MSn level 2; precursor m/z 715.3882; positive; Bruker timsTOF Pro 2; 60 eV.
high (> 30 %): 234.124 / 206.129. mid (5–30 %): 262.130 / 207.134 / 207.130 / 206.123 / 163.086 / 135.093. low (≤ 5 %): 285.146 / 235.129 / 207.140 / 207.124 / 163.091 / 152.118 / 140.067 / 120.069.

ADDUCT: [2M+H]+
FORMULA: C17H23N7O2
SMILES: CCN1C(=O)CC(C(=O)N2CCn3ncnc3C2)C1c1cnn(C)c1C
